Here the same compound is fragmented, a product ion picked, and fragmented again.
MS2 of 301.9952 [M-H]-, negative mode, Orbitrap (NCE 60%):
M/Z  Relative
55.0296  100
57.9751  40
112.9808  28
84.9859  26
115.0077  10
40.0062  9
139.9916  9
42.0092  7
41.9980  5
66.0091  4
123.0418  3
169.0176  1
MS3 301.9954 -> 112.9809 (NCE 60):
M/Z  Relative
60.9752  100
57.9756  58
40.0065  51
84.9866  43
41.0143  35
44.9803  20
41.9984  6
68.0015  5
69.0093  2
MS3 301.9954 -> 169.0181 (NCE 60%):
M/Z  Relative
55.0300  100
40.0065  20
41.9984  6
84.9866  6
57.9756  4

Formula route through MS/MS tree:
C7H8N7OS3- -(C4H7N5S2)-> C3HN2OS-
1. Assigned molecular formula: C7H9N7OS3
2. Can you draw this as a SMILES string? CSc1nnc(NC(=O)CSc2nnnn2C)s1
